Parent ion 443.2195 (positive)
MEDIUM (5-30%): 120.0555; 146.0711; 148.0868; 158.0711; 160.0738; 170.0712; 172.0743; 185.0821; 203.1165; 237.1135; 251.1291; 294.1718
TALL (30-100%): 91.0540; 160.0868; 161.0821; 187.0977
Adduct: [M+H]+
Formula: C25H26N6O2
Diagnostic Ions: 91.0540 = benzyl/tropylium
Class: Benzenoids / Benzene and substituted derivatives
Smiles: COc1ccc(NC(=O)N2CCC3(C2)Nc2cccnc2N=C3NCc2ccccc2)cc1
Instrument: Orbitrap ID-X
Collision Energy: NCE 60
